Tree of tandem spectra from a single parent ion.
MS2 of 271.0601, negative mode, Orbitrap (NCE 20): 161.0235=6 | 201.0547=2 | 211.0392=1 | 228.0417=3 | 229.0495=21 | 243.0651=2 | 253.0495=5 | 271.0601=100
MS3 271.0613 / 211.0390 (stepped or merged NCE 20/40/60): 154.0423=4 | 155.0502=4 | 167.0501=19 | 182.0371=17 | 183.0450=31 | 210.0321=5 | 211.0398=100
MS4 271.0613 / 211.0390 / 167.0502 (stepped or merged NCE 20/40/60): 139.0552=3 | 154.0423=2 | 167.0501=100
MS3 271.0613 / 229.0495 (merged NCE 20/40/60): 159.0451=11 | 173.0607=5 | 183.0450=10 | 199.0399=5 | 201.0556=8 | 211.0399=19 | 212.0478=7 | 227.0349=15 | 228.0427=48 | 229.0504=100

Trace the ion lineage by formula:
C15H11O5-, minus C2H4O2 gives C13H7O3-, minus CO2 gives C12H7O-
C15H11O5-, minus C2H2O gives C13H9O4-
Precursor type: [M-H]-
Which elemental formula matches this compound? C15H12O5
In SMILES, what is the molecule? O=C1COc2cc(O)ccc2-c2cc(O)c(O)cc2C1
Name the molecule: Protosappanin A
In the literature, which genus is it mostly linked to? Biancaea
